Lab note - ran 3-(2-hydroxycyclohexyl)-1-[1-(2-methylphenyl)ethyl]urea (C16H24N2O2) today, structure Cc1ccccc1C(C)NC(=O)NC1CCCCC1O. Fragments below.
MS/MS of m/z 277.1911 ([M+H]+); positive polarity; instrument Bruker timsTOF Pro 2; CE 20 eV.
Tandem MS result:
# minor (<5%)
159.114
# moderate (5-30%)
119.086 277.192 141.103 81.071
# major (>30%)
116.108 98.097
